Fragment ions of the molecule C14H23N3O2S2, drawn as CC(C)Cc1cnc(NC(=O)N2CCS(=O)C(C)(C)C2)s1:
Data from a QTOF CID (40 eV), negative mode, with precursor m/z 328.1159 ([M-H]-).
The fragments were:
mz:72.999; h:13; label:C2H3NS- | mz:97.994; h:11; label:C3H2N2S- | mz:113.030; h:4; label:C5H7NS- | mz:128.054; h:64; label:C6H10NS- | mz:155.065; h:100; label:C7H11N2S-
Collision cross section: 185.2
